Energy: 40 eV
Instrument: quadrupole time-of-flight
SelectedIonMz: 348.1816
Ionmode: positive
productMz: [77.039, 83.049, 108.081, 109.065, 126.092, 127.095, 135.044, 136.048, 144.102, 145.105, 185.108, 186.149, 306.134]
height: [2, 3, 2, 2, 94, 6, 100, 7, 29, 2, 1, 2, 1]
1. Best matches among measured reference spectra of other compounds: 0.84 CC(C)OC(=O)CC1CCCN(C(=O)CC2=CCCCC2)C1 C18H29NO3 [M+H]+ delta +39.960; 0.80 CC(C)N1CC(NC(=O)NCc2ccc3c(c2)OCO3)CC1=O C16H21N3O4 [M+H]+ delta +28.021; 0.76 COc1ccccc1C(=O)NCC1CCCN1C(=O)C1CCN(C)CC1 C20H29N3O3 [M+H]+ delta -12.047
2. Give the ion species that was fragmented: [M+H]+
3. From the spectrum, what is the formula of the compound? C19H25NO5
4. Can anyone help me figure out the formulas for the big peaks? 144.102 C7H14NO2+; 135.044 C8H7O2+; 126.092 C7H12NO+
5. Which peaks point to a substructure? 135.044 = methylenedioxybenzyl or methoxybenzoyl
6. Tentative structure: CC(C)OC(=O)CC1CCCN(C(=O)Cc2ccc3c(c2)OCO3)C1
